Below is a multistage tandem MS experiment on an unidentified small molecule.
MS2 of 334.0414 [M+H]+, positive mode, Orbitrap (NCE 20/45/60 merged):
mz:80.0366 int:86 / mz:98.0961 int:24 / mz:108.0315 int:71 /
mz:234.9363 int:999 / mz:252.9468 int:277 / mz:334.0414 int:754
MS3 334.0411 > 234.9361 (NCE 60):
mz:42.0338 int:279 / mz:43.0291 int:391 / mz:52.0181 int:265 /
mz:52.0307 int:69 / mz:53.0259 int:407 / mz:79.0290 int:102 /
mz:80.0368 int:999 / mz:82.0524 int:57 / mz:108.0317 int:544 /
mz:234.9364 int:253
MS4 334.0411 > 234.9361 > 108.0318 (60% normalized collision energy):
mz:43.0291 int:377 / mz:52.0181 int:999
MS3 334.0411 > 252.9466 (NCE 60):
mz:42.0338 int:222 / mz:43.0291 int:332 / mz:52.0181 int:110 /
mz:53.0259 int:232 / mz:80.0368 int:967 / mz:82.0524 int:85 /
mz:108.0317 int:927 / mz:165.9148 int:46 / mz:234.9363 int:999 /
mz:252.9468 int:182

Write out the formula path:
C11H17IN3O+ -(C6H13N)-> C5H4IN2O+ -(I)-> C5H4N2O+
Q: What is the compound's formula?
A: C11H16IN3O
Q: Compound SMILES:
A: Cn1cc(I)c(C(=O)N2CCCCCC2)n1
